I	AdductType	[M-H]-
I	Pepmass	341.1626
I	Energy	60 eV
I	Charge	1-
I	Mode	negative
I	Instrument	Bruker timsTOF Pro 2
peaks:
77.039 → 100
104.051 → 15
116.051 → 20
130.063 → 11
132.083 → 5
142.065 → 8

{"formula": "C18H22N4O3", "groups": "amide; lactam; benzene ring; morpholine; pyrazole", "smiles": "C1(=O)COCC(C(=O)NCCCn2cccn2)N1Cc1ccccc1"}
